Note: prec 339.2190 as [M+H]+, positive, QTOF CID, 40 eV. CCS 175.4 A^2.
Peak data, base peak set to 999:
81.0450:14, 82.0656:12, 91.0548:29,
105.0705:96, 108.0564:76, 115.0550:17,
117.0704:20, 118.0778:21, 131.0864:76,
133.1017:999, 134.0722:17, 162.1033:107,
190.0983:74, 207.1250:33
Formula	C20H26N4O
Smiles	Cc1cc(C)cc(C(C)NC(=O)C2CCN(c3cnccn3)CC2)c1
Name	N-[1-(3,5-dimethylphenyl)ethyl]-1-(pyrazin-2-yl)piperidine-4-carboxamide
